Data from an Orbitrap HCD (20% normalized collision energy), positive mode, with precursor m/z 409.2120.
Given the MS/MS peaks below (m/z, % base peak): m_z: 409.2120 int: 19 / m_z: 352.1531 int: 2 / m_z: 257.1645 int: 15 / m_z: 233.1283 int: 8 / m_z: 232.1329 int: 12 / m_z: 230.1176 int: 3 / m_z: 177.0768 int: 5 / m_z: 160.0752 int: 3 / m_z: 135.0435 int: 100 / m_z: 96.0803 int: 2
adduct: [M+H]+
formula: C24H28N2O4
smiles: COc1ccccc1C(=O)N1CCC(COc2ccccc2C(=O)NC2CC2)CC1
